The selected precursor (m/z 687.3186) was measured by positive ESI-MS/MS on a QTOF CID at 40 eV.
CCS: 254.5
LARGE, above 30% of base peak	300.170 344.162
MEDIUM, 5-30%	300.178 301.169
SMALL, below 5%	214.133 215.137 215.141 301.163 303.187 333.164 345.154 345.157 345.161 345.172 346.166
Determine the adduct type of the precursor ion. [2M+Na]+. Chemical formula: C17H21FN4O2. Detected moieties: alcohol, tertiary amine, benzene ring, piperazine, aryl fluoride. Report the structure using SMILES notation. N1(c2cncc(OCCO)n2)CCN(Cc2cccc(F)c2)CC1.
